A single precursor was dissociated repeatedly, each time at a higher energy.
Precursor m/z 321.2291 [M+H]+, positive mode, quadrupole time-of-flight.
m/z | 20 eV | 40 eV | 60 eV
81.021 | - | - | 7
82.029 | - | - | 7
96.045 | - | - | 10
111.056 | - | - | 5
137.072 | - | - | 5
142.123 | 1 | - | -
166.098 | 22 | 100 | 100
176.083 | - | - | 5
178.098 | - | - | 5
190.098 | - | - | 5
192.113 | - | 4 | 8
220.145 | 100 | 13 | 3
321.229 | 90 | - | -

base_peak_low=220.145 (C12H18N3O+); base_peak_high=166.098 (C8H12N3O+)
1. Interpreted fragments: 220.145 C12H18N3O+; 166.098 C8H12N3O+
2. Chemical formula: C17H28N4O2
3. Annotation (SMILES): COc1nc(C)nc(N2CCC(N3CCOC(C)C3)CC2)c1C
